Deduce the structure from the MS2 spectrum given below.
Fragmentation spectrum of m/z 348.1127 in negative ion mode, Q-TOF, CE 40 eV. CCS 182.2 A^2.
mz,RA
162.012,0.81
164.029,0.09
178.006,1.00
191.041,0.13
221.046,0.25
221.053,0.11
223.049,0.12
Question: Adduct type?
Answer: [M-H]-
Question: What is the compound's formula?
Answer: C17H20ClN3O3
Question: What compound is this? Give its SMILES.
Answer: C1COC(CN(C)CC(=O)O)CN1c1ccnc2c(Cl)cccc12
